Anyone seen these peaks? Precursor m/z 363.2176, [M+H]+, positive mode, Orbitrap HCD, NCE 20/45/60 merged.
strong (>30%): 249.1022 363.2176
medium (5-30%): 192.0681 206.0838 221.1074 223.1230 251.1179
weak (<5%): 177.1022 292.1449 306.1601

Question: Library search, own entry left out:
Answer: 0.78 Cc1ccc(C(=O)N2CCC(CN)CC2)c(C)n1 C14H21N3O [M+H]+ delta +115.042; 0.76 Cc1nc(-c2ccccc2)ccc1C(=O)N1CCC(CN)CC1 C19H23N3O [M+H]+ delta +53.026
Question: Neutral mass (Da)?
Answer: 362.2107
Question: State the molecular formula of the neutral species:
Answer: C22H26N4O
Question: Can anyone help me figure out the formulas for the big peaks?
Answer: 251.1179 C16H15N2O+, 249.1022 C16H13N2O+, 223.1230 C15H15N2+, 221.1074 C15H13N2+, 206.0838 C14H10N2+
Question: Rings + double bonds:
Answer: 12
Question: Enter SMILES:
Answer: n1c(-c2ccc(CC)cc2)cn2cc(C(=O)N3CCCN(C)CC3)ccc12
Question: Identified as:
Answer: 1-[2-(4-ETHYLPHENYL)IMIDAZO[1,2-A]PYRIDINE-6-CARBONYL]-4-METHYL-1,4-DIAZEPANE
